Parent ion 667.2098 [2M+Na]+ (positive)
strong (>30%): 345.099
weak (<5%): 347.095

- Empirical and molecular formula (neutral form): C14H18N4O3S
- Report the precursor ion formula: C28H36N8NaO6S2+
- Fragment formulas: 345.099 C14H18N4NaO3S+
- Count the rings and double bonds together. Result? 8
- Instrument: Bruker timsTOF Pro 2
- CE: 20 eV
- Collision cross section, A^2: 243.4
